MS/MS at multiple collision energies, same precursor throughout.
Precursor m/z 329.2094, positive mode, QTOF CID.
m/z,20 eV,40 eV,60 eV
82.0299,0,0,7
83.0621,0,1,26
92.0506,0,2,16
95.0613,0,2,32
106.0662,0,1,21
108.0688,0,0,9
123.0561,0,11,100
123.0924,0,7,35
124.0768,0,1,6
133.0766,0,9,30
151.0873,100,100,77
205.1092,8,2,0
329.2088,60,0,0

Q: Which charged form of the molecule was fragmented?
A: [M+H]+
Q: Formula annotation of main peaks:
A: 151.0873 C8H11N2O+, 133.0766 C8H9N2+, 123.0924 C7H11N2+, 106.0662 C7H8N+, 92.0506 C6H6N+, 83.0621 C4H7N2+
Q: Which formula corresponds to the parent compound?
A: C17H24N6O
Q: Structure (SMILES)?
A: CC(C)c1nn(C)cc1C(=O)N1CCCC(c2ccnc(N)n2)C1
